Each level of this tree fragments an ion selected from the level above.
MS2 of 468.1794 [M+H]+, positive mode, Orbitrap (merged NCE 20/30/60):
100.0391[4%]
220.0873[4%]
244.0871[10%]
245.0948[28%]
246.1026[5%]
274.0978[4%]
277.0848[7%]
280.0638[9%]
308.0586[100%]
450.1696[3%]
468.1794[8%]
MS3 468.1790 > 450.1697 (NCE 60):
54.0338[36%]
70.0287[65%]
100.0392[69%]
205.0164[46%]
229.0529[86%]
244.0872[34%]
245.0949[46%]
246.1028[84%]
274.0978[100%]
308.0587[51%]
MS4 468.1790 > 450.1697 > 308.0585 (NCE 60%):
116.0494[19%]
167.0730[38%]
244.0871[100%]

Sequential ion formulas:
C24H27ClN5O3+ -(H2O)-> C24H25ClN5O2+ -(C7H14N2O)-> C17H11ClN3O+
1. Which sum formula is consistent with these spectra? C24H26ClN5O3
2. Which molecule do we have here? Citarinostat
3. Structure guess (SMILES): c1(Cl)ccccc1N(c1ccccc1)c1ncc(C(=O)NCCCCCCC(=O)NO)cn1
